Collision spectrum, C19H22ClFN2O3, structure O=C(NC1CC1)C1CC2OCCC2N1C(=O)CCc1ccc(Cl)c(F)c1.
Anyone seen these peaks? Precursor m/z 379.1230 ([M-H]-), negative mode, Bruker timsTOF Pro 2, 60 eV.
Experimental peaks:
MAJOR: 80.0505, 165.1023 | MODERATE: 69.0008, 94.0660, 101.0424, 108.0452, 110.0606, 122.0601, 137.0704, 143.0078, 149.0719, 155.0056, 163.0856, 167.0825, 177.1020, 195.1169
Ion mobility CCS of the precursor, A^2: 188.2
